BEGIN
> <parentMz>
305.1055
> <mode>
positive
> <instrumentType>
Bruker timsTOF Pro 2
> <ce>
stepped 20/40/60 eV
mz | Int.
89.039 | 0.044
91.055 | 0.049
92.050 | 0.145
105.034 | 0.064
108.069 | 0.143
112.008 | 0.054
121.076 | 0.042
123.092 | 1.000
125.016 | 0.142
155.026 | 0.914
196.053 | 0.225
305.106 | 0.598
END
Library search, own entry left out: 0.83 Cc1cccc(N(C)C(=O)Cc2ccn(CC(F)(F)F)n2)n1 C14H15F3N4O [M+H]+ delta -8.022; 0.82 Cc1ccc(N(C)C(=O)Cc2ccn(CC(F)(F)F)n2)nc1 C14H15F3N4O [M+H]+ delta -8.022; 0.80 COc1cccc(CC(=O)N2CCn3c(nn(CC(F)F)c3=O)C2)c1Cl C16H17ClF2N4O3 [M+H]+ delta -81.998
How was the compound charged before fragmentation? [M+H]+
Formula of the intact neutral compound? C16H17ClN2O2
Looking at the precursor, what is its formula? C16H18ClN2O2+
Label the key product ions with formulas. 196.053 C10H11ClNO+, 155.026 C8H8ClO+, 123.092 C7H11N2+
Structural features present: amide; methoxy; benzene ring; pyridine; aryl chloride
SMILES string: COc1cc(CC(=O)N(C)c2cccc(C)n2)ccc1Cl
